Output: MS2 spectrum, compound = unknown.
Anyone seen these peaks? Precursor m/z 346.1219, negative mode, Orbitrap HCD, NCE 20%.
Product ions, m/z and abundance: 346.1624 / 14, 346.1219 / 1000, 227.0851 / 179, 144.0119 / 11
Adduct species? [M-H]-. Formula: C17H21N3O3S. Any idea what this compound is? 1-METHYL-N-PHENYL-4-(PIPERIDINE-1-SULFONYL)-1H-PYRROLE-2-CARBOXAMIDE. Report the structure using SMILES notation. Cn1cc(S(=O)(=O)N2CCCCC2)cc1C(=O)Nc1ccccc1.
